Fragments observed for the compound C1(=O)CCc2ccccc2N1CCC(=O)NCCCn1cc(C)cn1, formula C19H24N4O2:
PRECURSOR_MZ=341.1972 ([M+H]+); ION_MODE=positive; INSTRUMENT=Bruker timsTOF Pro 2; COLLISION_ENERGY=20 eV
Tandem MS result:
picco 112.0762: 22 "C6H10NO+"
picco 123.0923: 7 "C7H11N2+"
picco 160.0766: 22 "C10H10NO+"
picco 194.1296: 10 "C10H16N3O+"
picco 202.0872: 98 "C12H12NO2+"
picco 259.1453: 30 "C15H19N2O2+"
picco 323.1873: 2 "C19H23N4O+"
picco 341.1984: 100 "C19H25N4O2+"
Ion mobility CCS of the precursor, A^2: 183.8
